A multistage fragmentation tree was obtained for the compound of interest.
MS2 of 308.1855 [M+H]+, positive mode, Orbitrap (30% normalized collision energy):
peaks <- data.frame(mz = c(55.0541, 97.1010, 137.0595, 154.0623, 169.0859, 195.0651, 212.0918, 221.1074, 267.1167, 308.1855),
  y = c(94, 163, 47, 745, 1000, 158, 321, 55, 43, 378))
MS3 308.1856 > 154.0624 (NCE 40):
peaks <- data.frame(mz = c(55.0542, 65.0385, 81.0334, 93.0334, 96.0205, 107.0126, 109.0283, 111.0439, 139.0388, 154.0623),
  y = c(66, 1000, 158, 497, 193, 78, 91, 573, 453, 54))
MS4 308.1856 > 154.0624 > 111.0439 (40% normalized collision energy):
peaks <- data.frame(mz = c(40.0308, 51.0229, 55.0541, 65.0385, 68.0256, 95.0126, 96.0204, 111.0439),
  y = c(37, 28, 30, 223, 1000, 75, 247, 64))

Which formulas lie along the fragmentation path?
C17H26NO4+ -(C9H16NO)-> C8H10O3+ -(C2H3O)-> C6H7O2+
Q: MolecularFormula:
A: C17H25NO4
Q: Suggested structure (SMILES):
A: COc1cc(C(=O)NC2CCC(C)CC2)cc(OC)c1OC
